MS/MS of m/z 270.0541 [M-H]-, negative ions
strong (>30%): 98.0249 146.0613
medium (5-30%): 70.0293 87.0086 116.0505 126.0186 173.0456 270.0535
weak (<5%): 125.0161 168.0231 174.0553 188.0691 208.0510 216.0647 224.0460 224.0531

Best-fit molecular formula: C12H14ClNO4. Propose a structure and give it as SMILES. Cc1ccc(C(=O)NCC(C)(O)C(=O)O)c(Cl)c1. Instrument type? Bruker timsTOF Pro 2. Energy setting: 40 eV. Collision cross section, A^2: 164.1.
